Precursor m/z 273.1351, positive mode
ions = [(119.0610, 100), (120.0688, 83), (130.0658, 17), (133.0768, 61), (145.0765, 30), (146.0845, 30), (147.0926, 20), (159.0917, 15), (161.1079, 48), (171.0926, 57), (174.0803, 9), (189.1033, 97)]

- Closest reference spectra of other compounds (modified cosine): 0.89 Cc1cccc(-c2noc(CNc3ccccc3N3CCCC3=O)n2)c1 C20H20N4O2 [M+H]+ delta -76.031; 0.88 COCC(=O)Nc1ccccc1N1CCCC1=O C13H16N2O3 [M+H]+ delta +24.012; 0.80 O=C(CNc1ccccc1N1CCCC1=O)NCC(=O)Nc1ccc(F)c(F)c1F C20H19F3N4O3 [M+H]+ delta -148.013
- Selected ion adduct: [M+H]+
- Formula: C14H16N4O2
- Precursor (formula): C14H17N4O2+
- Structure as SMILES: Cc1noc(CNc2ccccc2N2CCCC2=O)n1
- Which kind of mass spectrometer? Bruker timsTOF Pro 2
- Which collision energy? 40 eV
- Collision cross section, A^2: 225.2
